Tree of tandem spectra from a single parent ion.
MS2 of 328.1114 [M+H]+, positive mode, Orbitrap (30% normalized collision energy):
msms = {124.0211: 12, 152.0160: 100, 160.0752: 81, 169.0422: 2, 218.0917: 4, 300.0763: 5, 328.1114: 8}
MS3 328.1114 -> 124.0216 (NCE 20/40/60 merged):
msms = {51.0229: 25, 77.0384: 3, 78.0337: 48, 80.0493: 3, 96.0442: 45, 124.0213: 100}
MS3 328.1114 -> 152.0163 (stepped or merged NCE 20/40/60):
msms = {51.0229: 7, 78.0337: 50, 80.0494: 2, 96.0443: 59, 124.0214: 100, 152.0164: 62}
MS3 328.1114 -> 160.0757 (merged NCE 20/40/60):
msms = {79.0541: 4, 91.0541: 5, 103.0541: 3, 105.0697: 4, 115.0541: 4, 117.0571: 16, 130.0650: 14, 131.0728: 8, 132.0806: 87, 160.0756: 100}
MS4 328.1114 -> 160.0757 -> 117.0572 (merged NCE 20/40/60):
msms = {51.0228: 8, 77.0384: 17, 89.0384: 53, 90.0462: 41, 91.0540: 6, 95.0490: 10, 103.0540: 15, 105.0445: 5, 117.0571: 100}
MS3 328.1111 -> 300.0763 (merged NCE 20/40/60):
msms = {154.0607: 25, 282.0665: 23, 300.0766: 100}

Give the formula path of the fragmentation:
C17H18N3O2S+ -(C11H12N2O2)-> C6H6NS+
C17H18N3O2S+ -(C10H12N2O)-> C7H6NOS+
C17H18N3O2S+ -(C7H8N2OS)-> C10H10NO+ -(C2H3O)-> C8H7N+
Assigned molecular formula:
C17H17N3O2S
Putative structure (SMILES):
C(=O)(CSc1ccccn1)NCc1ccc2c(c1)CCC(=O)N2
Which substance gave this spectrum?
N-[(2-oxo-1,2,3,4-tetrahydroquinolin-6-yl)methyl]-2-(pyridin-2-ylsulfanyl)acetamide
